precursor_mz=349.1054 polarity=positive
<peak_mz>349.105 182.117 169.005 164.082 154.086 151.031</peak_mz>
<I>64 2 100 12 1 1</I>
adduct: [M+H]+
formula: C16H17ClN4O3
fragments: 169.005 C8H6ClO2+, 164.082 C8H10N3O+
smiles: COc1cc(C(=O)NC2CCN(c3cc(=O)[nH]cn3)C2)ccc1Cl
instrument: Orbitrap ID-X
collision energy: 20% (normalized)
